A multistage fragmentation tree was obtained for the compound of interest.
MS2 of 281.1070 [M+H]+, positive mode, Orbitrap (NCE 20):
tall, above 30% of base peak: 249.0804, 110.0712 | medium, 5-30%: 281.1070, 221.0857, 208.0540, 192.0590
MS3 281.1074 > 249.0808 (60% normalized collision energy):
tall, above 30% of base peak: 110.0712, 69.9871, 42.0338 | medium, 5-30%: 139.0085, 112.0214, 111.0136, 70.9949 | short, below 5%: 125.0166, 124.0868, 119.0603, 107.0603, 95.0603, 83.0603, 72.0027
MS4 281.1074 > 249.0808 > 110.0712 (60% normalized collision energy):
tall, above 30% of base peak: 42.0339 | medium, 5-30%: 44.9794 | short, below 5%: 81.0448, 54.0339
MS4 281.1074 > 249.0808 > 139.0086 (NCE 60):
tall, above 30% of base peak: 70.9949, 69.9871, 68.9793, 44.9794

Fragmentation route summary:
C12H17N4O2S+ -(CH4O)-> C11H13N4OS+ -(C6H5NOS)-> C5H8N3+
C12H17N4O2S+ -(CH4O)-> C11H13N4OS+ -(C5H8N3)-> C6H5NOS+
Which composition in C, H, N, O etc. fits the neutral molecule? C12H16N4O2S. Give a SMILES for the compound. C(=O)(c1sc(COC)nc1C)N(C)c1cnn(C)c1.
